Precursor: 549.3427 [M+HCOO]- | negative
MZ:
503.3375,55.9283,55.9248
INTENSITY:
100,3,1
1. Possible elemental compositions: C24H49FN6S2 (+0.2 ppm), C30H48O6 (-1.2 ppm), C23H48N6O4S (-2.5 ppm), C34H48OS (+3.8 ppm); 35 CHNOPSFCl formulas within 5 ppm
2. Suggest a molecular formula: C30H48O6
3. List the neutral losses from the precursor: CH2O2 (formic acid from the adduct) to 503.3375
4. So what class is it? Lipids and lipid-like molecules > Prenol lipids > Triterpenoids
5. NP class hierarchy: Terpenoids > Triterpenoids > Oleanane triterpenoids
6. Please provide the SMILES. CC1(C)CCC2(C(=O)O)CCC3(C)C(=CCC4C5(C)CC(O)C(O)C(C)(CO)C5CCC43C)C2C1O
7. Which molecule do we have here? arjungenin
8. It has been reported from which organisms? Vochysia divergens, Terminalia engleri, among others
9. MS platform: Orbitrap ID-X
10. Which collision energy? NCE 15%
